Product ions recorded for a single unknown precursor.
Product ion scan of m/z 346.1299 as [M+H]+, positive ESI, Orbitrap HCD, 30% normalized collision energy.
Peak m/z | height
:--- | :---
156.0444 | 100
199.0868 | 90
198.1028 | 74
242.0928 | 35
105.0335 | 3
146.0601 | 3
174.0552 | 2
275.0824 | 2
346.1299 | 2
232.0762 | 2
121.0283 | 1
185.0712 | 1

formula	C19H15N5O2
smiles	O=C(NCCn1nnc2ccccc2c1=O)c1ccc2ncccc2c1
